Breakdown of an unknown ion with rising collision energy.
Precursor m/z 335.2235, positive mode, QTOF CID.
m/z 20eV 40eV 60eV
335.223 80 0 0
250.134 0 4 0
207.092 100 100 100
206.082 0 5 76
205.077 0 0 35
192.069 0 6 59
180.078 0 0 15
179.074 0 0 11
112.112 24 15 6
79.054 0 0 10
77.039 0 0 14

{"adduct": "[M+H]+", "formula": "C21H26N4", "smiles": "CCN1CCC(NCc2ccc(-n3cnc4ccccc43)cc2)CC1", "name": "N-{[4-(1H-1,3-benzodiazol-1-yl)phenyl]methyl}-1-ethylpiperidin-4-amine"}
